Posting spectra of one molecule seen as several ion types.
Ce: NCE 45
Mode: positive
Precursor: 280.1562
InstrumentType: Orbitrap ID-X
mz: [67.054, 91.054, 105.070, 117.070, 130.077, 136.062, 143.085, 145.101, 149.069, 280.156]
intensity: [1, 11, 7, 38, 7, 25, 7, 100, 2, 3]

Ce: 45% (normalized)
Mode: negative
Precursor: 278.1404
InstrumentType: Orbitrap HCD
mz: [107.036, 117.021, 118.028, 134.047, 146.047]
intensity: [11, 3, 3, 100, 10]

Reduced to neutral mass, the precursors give 279.1489 from 280.1562 as [M+H]+; 279.1477 from 278.1404 as [M-H]-.
Question: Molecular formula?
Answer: C16H17N5
Question: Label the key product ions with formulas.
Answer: from the [M-H]- precursor, 146.047 C6H4N5-; 134.047 C5H4N5-
Question: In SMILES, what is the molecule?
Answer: c1ccc2c(c1)CCCC2CNc1ncnc2[nH]ncc12
